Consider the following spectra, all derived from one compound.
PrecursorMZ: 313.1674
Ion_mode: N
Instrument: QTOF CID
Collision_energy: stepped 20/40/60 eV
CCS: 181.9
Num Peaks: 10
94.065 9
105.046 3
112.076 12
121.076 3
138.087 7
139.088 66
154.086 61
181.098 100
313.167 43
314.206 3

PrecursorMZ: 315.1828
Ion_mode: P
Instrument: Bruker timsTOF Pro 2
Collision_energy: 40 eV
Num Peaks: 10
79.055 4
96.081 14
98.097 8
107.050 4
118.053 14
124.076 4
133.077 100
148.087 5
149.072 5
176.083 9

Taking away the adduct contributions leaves 314.1747 from 313.1674 as [M-H]-, 314.1755 from 315.1828 as [M+H]+.
{"formula": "C17H22N4O2", "fragments": "from the [M-H]- precursor, 121.076 C7H9N2-, 112.076 C6H10NO-, 94.065 C6H8N-", "smiles": "CCc1cnccc1-c1noc(C(NC(C)=O)C2CCCC2)n1"}
